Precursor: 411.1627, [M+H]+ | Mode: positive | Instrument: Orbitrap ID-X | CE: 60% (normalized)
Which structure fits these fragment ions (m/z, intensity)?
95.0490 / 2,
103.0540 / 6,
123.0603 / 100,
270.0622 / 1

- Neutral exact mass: 410.1554
- Determine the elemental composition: C22H20F2N4O2
- MS2 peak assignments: 123.0603 C8H8F+; 103.0540 C8H7+
- How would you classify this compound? Pyrimidines and pyrimidine derivatives
- Structural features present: amide, benzene ring, pyrimidine, aryl fluoride
- What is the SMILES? c1cc(CNC(=O)c2cc(C(=O)NCc3ccc(F)c(C)c3)ncn2)cc(C)c1F
